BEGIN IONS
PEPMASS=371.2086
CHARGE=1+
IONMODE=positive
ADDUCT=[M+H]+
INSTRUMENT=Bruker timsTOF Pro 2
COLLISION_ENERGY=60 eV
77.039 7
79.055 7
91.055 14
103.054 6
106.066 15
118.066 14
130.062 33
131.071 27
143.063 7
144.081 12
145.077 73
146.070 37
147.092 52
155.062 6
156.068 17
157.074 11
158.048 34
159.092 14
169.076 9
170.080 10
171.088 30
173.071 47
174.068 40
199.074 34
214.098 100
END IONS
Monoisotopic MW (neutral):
370.2005
MS2 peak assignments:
214.098 C12H12N3O+; 159.092 C10H11N2+; 156.068 C10H8N2+; 106.066 C7H8N+; 91.055 C7H7+
Annotation, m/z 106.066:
C7H8N+
Which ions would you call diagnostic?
77.039 = phenyl
Which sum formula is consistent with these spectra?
C20H26N4O3
Annotation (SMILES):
Cc1ccc(-n2nc(C)cc2NC(=O)N2CCOC3(CCCOC3)C2)cc1
Compound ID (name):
N-[3-methyl-1-(4-methylphenyl)-1H-pyrazol-5-yl]-1,8-dioxa-4-azaspiro[5.5]undecane-4-carboxamide
